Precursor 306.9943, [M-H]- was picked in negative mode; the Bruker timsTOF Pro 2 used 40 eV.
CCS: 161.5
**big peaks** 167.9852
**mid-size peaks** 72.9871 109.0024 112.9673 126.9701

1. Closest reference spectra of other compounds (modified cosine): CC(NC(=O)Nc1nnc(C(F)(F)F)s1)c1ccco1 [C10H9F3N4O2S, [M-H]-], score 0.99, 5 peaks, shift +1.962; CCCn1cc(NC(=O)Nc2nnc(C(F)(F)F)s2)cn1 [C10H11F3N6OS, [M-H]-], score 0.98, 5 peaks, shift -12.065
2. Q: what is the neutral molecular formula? C9H7F3N4OS2
3. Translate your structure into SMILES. O=C(NCc1cccs1)Nc1nnc(C(F)(F)F)s1
